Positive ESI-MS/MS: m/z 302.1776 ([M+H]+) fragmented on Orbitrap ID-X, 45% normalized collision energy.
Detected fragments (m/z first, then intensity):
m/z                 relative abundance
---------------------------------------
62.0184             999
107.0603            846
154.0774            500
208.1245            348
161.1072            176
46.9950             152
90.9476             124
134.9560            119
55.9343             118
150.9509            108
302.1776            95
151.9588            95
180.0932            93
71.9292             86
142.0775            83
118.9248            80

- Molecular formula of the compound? C16H20FN5
- Calc. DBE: 9
- What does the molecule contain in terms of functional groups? pyridine, pyrrolidine, pyrimidine, aryl fluoride
- Best-matching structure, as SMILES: CCc1ncnc(N2CCC(CNc3ccccn3)C2)c1F
